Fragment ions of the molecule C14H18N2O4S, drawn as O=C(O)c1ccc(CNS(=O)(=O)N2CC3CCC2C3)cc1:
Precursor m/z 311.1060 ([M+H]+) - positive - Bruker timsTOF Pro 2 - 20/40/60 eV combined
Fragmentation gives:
Intense (> 30 %): [107.050,135.045,150.056,243.044,311.107]
Moderate (5–30 %): [77.039,79.055,81.070,134.061]
Faint (≤ 5 %): [98.097,105.034,175.054,229.028,231.043,293.095]
